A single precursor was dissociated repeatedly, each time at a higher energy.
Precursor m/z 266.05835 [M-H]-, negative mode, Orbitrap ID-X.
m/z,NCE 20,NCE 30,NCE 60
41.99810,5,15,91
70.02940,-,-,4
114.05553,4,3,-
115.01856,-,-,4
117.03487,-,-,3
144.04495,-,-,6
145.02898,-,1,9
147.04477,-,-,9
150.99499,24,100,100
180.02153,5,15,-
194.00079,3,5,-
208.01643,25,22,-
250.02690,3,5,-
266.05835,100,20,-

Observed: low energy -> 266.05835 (C13H13ClNO3-) base peak; high energy -> 150.99499 (C8H4ClO-) base peak.
FRAGMENTS: 208.01643 C10H7ClNO2-; 180.02153 C9H7ClNO-; 150.99499 C8H4ClO-; 41.99810 CNO-
FORMULA: C13H14ClNO3
SMILES: CC(C)(O)CNC(=O)c1ccc(Cl)c2occc12
